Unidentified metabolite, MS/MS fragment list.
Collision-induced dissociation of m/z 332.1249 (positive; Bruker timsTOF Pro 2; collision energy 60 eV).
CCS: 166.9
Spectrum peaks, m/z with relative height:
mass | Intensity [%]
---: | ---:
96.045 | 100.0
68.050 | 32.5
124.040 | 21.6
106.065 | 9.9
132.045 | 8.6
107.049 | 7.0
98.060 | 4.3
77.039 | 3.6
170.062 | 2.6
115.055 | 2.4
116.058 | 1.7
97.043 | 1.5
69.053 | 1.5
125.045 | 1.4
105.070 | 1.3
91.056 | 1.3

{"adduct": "[M+H]+", "fragments": "124.040 C6H6NO2+, 96.045 C5H6NO+, 68.050 C4H6N+", "formula": "C16H17N3O5", "smiles": "Cc1nc(C)c(C(=O)Nc2ccc(CC(=O)NCC(=O)O)cc2)o1"}
